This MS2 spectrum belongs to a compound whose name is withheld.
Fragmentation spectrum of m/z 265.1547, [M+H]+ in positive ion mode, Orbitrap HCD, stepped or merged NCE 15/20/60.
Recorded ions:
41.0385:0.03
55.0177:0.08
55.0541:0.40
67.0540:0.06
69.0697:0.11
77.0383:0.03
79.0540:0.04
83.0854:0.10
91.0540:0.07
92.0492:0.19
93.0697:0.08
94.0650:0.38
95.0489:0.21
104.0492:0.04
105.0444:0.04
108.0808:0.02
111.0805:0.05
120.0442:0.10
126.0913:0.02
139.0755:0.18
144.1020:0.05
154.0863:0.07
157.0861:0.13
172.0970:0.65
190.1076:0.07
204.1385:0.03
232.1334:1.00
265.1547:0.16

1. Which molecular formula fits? C14H20N2O3
2. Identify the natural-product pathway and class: Amino acids and Peptides / Small peptides
3. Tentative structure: N(C(=O)CCCCCCC(=O)NO)c1ccccc1
4. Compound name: Vorinostat
5. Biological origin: Humicola fuscoatra
